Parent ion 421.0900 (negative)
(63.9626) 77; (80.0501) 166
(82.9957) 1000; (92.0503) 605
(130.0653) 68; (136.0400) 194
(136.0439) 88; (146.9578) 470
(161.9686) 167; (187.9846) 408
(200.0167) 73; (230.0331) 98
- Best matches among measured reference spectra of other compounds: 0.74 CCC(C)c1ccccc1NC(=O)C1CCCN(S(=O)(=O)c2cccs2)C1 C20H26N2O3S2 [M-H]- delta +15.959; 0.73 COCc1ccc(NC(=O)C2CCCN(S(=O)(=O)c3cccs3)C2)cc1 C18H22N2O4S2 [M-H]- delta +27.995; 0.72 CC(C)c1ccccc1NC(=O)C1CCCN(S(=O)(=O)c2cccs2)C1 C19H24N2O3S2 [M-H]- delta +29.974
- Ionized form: [M-H]-
- What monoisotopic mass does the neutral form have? 422.0970
- Possible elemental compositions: C19H22N2O5S2 (+0.6 ppm), C19H20ClFN4O2S (-1.6 ppm), C10H22ClF2N8O2PS (-1.9 ppm), C9H20F5N4O7P (-4.0 ppm); 260 CHNOPSFCl formulas within 10 ppm
- Formula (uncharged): C19H22N2O5S2
- Main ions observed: 187.9846 C6H6NO2S2-; 146.9578 C4H3O2S2-; 136.0400 C7H6NO2-; 92.0503 C6H6N-; 82.9957 C4H3S-
- Write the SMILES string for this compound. CCOC(=O)c1ccccc1NC(=O)C1CCCN(S(=O)(=O)c2cccs2)C1
- Instrument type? Bruker timsTOF Pro 2
- Which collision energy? 60 eV
- Collision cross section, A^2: 191.2
